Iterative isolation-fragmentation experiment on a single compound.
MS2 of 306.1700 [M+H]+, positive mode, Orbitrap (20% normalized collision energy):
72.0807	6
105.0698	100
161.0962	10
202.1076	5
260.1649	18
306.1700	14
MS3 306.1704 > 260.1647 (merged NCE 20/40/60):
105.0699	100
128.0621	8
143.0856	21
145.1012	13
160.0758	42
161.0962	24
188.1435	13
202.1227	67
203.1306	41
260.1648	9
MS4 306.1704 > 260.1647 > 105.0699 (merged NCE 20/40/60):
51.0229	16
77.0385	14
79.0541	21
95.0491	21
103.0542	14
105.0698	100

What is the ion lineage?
C17H24NO4+ -(CH2O2)-> C16H22NO2+ -(C8H13NO2)-> C8H9+
Assigned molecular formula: C17H23NO4. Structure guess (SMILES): CCCN(Cc1ccc(C)cc1)C(=O)C1CCC(C(=O)O)O1.
